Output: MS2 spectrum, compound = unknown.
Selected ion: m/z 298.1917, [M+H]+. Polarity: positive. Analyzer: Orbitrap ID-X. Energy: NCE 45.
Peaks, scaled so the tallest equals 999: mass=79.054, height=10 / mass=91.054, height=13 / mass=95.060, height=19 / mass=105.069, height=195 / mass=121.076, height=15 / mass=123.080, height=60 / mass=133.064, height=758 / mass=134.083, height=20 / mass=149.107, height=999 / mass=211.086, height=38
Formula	C18H23N3O
Smiles	Cc1ccc(C)c(C(=O)NCC2CCCn3cc(C)nc32)c1
